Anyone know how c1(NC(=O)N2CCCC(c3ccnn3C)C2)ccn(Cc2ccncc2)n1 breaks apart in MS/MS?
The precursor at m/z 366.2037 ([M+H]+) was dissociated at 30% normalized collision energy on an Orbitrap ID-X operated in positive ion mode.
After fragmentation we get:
mz_array <- c(70.065, 80.049, 92.050, 97.076, 122.035, 123.055, 158.071, 166.134, 175.098, 192.113, 201.077, 366.203)
intensity_array <- c(13.4, 2.6, 2.3, 4.4, 7.0, 4.3, 2.8, 72.0, 7.9, 100.0, 66.4, 2.1)
